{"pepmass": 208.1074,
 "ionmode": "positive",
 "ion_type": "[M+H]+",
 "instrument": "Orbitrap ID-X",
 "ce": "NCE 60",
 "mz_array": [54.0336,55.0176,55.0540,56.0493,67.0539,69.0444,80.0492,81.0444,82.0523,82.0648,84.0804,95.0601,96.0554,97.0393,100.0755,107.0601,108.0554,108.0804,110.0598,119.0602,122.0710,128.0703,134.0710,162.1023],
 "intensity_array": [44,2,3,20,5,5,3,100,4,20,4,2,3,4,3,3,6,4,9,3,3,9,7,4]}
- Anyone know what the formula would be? C10H13N3O2
- Top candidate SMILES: O=C(O)C1CCCN(c2cnccn2)C1
